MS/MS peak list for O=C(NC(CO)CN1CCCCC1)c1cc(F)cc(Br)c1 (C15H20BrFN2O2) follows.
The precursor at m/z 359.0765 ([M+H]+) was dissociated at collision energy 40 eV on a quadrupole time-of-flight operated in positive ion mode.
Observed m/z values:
strong (>30%): 200.9351 273.9875
medium (5-30%): 98.0970 199.9509 225.9664
weak (<5%): 86.0965 172.9405 227.9826 255.9773 359.0779
